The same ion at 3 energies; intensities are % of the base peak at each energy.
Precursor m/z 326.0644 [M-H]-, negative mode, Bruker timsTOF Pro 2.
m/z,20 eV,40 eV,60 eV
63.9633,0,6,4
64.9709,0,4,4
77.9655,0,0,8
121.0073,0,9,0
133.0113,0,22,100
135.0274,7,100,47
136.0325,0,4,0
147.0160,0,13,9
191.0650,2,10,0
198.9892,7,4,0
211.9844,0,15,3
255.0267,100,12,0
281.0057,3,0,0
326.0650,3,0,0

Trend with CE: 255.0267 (C10H11N2O2S2-) dominant early, 133.0113 (C8H5S-) dominant late.
1. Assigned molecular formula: C13H17N3O3S2
2. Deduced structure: CCNC(=O)NCCNS(=O)(=O)c1csc2ccccc12
